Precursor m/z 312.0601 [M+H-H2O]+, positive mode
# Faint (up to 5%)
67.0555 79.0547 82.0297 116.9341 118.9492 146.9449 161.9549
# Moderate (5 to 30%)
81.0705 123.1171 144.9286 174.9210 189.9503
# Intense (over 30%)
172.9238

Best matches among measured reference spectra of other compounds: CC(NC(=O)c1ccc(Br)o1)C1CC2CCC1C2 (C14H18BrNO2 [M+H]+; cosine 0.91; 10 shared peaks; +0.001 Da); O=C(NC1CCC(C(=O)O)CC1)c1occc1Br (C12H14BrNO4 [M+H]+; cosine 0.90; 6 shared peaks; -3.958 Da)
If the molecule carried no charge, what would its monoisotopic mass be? 329.0627
Elemental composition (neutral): C14H20BrNO3
What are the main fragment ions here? 189.9503 C5H5BrNO2+, 172.9238 C5H2BrO2+, 146.9449 C4H4BrO+, 144.9286 C4H2BrO+, 123.1171 C9H15+, 116.9341 C3H2Br+, 81.0705 C6H9+, 79.0547 C6H7+
Assigned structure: CC(O)(CNC(=O)c1coc(Br)c1)C1CCCCC1
Which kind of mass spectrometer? Bruker timsTOF Pro 2
Collision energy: 40 eV
Collision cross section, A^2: 166.4
